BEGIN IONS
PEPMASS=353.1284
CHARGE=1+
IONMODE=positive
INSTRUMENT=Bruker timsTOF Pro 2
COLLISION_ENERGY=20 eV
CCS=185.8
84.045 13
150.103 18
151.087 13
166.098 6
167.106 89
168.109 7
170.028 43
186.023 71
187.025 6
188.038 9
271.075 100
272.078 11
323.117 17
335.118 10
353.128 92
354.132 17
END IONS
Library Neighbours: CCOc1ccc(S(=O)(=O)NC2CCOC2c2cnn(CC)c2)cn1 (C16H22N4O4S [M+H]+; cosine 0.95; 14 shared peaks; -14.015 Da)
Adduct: [M+H]+
Candidate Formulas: C15H17F5N2O2 (+0.3 ppm), C15H20N4O4S (+1.7 ppm), C11H20N4O9 (-5.4 ppm), C12H21ClF4N2O3 (+9.8 ppm); 89 CHNOPSFCl formulas within 10 ppm
Formula: C15H20N4O4S
Name: 6-ethoxy-N-[(2R,3S)-2-(1-methyl-1H-pyrazol-4-yl)oxolan-3-yl]pyridine-3-sulfonamide
Smiles: CCOc1ccc(S(=O)(=O)NC2CCOC2c2cnn(C)c2)cn1
